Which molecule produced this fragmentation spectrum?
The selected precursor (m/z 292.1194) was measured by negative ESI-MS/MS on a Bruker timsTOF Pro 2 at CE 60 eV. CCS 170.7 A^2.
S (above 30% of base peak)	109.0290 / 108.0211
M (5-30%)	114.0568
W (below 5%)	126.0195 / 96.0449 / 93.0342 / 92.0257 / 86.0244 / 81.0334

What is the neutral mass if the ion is [M-H]-? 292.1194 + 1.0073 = 293.1267 Da.
Even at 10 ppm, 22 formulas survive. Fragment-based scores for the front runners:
C8H19N7O3S -1.1 ppm, 100%
C15H19NO5 +1.2 ppm, 100%
C12H20FNO6 -2.7 ppm, 100%
C9H20N5O4P +4.7 ppm, 100%
Fragment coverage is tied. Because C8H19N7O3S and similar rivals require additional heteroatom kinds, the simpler C15H19NO5 is chosen (+1.2 ppm; RDBE 7).
Here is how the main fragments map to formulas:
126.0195 C5H4NO3-, loss of C10H14O2
114.0568 C5H8NO2-, loss of C10H10O3
109.0290 C6H5O2-, loss of C9H13NO3
108.0211 C6H4O2-, loss of C9H14NO3
86.0244 C3H4NO2-, loss of C12H14O3
81.0334 C5H5O-, loss of C10H13NO4
Explained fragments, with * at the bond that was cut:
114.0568 *NC1(C(=O)O)CCC1
109.0290 *Oc1ccccc1O*
108.0211 *Oc1ccccc1O*
81.0334 *C(=O)C1(*)CCC1
The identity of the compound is CCOc1ccccc1OCC(=O)NC1(C(=O)O)CCC1, formula C15H19NO5.
